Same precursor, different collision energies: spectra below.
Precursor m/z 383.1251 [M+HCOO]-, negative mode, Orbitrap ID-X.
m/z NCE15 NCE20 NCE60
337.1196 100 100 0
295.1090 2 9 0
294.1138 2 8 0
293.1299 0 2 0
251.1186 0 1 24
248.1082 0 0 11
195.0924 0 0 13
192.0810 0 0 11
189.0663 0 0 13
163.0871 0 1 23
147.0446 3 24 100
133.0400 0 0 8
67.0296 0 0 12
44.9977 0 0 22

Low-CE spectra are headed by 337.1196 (C19H17N2O4-); high-CE spectra are headed by 147.0446 (C9H7O2-).
What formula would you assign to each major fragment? 337.1196 C19H17N2O4-, 251.1186 C16H15N2O-, 192.0810 C14H10N-, 189.0663 C10H9N2O2-, 163.0871 C9H11N2O-, 147.0446 C9H7O2-, 44.9977 CHO2-. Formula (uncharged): C19H18N2O4. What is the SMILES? CCC(=O)Nc1ccc(NC(=O)CC2OC(=O)c3ccccc32)cc1.
